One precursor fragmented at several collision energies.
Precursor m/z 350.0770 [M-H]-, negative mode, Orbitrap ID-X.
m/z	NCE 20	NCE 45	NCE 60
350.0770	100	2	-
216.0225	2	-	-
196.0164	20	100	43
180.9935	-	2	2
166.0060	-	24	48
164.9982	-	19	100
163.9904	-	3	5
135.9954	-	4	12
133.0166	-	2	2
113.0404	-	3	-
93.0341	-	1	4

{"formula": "C15H17ClF3NO3", "smiles": "COCc1cc(Cl)ccc1NC(=O)C1(C(F)(F)F)CCOCC1"}
